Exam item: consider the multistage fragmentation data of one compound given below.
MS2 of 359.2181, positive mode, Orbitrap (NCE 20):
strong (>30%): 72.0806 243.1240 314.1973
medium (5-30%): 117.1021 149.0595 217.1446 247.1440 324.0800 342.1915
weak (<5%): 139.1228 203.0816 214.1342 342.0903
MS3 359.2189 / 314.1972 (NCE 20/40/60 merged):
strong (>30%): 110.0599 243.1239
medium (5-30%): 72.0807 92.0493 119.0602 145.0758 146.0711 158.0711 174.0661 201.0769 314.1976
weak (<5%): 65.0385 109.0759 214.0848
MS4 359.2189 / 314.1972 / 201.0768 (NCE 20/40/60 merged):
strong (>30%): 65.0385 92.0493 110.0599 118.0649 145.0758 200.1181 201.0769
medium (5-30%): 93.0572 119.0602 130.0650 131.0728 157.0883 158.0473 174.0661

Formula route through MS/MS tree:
C18H27N6O2+, minus CH3NO gives C17H24N5O+, minus C7H15N gives C10H9N4O+
ADDUCT: [M+H]+
FORMULA: C18H26N6O2
SMILES: CCCc1c(NC(=O)NC(CCC)C(N)=O)cnn1-c1cc(C)ccn1
